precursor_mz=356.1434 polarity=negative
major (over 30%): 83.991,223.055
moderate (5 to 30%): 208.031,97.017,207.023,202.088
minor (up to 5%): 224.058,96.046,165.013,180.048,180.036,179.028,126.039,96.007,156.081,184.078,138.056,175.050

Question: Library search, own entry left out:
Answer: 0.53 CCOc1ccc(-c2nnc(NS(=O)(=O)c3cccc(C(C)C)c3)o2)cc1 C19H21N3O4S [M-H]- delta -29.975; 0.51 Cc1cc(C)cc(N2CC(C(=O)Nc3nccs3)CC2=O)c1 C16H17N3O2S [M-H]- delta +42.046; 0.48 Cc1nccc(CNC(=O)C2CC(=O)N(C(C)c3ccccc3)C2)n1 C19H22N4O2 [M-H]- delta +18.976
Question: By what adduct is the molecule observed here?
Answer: [M-H]-
Question: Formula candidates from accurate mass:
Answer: C19H23N3O2S (-1.2 ppm), C16H21F2N3O4 (+1.9 ppm), C16H24ClF4NO (+6.8 ppm); 67 CHNOPSFCl formulas within 10 ppm
Question: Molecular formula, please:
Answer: C19H23N3O2S
Question: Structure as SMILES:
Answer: Cc1cccc(N2CC(C(=O)NC(C)(C)c3nccs3)CC2=O)c1C
Question: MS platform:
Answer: Bruker timsTOF Pro 2
Question: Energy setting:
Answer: 40 eV
Question: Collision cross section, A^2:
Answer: 191.6
